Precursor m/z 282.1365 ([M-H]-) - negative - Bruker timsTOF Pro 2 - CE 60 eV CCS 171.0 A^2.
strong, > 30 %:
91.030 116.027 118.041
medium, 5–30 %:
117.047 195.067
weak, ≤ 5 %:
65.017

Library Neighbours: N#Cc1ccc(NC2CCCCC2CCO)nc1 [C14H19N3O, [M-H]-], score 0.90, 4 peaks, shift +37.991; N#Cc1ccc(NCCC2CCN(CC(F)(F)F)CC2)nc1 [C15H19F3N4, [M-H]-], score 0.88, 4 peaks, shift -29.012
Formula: C15H17N5O
Fragments: 118.041 C6H4N3-; 116.027 C6H2N3-; 91.030 C5H3N2-
Rdbe: 10
Groups: nitrile, pyridine
Smiles: Cc1nnc(CC2CCC(Nc3ccc(C#N)cn3)C2)o1
